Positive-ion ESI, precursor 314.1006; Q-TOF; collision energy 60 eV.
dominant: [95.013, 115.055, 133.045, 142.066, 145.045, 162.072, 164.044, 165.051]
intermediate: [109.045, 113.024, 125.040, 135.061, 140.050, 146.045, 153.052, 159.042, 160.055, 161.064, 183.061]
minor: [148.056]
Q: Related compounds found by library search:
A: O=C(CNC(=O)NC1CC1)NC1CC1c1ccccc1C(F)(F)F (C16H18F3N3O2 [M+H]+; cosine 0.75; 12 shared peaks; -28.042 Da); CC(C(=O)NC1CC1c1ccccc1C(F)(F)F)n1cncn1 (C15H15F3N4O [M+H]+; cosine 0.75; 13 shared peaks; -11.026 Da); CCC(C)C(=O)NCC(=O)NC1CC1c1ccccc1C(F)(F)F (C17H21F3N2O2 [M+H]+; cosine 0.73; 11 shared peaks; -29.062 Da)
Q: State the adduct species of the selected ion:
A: [M+H]+
Q: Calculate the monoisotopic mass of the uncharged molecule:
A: 313.0926
Q: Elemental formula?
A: C15H14F3NO3
Q: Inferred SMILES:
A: O=C(O)C1(C(=O)NC2CC2c2ccccc2C(F)(F)F)CC1
